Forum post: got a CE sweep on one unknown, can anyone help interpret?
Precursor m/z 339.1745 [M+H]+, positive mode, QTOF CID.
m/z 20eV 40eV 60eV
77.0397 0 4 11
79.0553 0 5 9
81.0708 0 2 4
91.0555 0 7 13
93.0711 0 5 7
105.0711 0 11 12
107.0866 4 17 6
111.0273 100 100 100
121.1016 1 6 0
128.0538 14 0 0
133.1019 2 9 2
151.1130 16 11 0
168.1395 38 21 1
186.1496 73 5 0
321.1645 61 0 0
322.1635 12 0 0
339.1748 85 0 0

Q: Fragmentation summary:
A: 321.1645 C17H25N2O2S+, 186.1496 C10H20NO2+, 168.1395 C10H18NO+, 151.1130 C10H15O+, 128.0538 C6H10NS+, 111.0273 C6H7S+, 107.0866 C8H11+, 105.0711 C8H9+
Q: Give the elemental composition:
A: C17H26N2O3S
Q: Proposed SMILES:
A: Cc1cscc1CNC(=O)NCC1CCC2(CCOCC2)C1O
